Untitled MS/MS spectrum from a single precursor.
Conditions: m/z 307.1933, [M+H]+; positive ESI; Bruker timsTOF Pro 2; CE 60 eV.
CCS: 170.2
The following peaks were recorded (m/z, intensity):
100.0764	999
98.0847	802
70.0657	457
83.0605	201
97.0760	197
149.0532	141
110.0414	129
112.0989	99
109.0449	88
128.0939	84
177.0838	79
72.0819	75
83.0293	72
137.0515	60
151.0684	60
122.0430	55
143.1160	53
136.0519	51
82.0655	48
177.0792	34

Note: [M+H]+ assumed; M = 307.1933 - 1.0073 = 306.1860 Da.
Elemental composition C16H23FN4O (+1.4 ppm, RDBE 7), picked from 16 formulas within 10 ppm.
Observed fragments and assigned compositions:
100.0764 C5H10NO+, loss of C11H14FN3
98.0847 C5H10N2+, loss of C11H14FN2O
97.0760 C5H9N2+, loss of C11H15FN2O
83.0605 C4H7N2+, loss of C12H17FN2O
70.0657 C4H8N+, loss of C12H16FN3O
Matched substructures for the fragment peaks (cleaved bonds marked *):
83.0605 *N1CCN(*)CC1
Structure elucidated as CCn1c(CN2CCN(CCO)CC2)nc2cc(F)ccc21; its formula is C16H23FN4O.
